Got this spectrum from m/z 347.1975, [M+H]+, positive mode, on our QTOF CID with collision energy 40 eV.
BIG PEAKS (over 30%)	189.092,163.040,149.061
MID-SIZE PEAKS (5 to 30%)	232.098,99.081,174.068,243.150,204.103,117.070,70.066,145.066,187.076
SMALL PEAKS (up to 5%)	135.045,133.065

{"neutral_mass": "346.1893", "precursor_ion": "C19H27N2O4+", "fragments": "232.098 C13H14NO3+, 189.092 C12H13O2+, 149.061 C9H9O2+", "formula": "C19H26N2O4", "rdbe": "8", "smiles": "O=C(NCC1CCOCC1)N1CCCC1c1cccc2c1OCCO2"}
